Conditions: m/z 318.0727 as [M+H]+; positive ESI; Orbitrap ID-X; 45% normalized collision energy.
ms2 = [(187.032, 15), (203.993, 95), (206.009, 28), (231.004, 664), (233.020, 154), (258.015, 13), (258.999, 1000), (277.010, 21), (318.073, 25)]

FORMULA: C15H15N3OS2
SMILES: CC(C)NC(=O)c1sc2nc(-c3cccs3)ccc2c1N
